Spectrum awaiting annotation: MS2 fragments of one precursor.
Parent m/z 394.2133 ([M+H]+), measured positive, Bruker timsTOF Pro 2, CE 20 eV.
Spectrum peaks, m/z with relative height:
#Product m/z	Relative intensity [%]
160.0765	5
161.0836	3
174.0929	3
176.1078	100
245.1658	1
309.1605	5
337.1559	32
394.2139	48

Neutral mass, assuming [M+H]+: 394.2133 - 1.0073 = 393.2060 Da.
Neutral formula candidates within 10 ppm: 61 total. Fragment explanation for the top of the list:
C16H27N9OS +0.2 ppm, 100%
C23H27N3O3 +2.0 ppm, 100%
C21H32NO4P -2.2 ppm, 100%
C22H32ClNO3 -2.7 ppm, 100%
C18H28ClN7O +4.2 ppm, 100%
Coverage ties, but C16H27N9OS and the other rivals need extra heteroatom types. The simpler C23H27N3O3 is right (+2.0 ppm; RDBE 12).
Proposed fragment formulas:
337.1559 C20H21N2O3+, loss of C3H7N
309.1605 C19H21N2O2+, loss of C4H7NO
176.1078 C11H14NO+, loss of C12H14N2O2
160.0765 C10H10NO+, loss of C13H18N2O2
Parts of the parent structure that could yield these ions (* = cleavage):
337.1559 *C(=O)c1cccc(CNC(=O)CN2CC(CC)Oc3ccccc32)c1
309.1605 *c1cccc(CNC(=O)CN2CC(CC)Oc3ccccc32)c1
176.1078 *CN1CC(CC)Oc2ccccc21
160.0765 *c1cccc(C(=O)NC2CC2)c1
Verdict: c1(CNC(=O)CN2CC(CC)Oc3ccccc32)cccc(C(=O)NC2CC2)c1 (formula C23H27N3O3).
